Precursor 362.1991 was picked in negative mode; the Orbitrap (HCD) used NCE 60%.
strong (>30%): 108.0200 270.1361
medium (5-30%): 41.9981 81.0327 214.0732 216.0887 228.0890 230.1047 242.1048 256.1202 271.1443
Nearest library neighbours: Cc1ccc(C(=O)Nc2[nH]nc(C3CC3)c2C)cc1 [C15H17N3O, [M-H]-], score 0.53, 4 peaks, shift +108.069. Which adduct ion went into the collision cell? [M-H]-. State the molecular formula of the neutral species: C21H25N5O. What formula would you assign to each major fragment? 271.1443 C14H17N5O-; 270.1361 C14H16N5O-; 108.0200 C4H2N3O-. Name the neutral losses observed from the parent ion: C7H8 (toluene) to 270.1361. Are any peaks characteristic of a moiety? 41.9981 = cyanate. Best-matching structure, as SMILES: Cn1cc(C(=O)Nc2cnn(Cc3ccccc3)c2)c(C2CCCCC2)n1.
